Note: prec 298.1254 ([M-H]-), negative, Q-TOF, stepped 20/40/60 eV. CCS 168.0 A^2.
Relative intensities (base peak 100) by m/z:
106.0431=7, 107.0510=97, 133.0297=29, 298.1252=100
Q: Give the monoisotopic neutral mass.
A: 299.1322
Q: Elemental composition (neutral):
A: C18H18FNO2
Q: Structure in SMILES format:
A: O=C(Cc1ccccc1O)NCC1(c2ccc(F)cc2)CC1
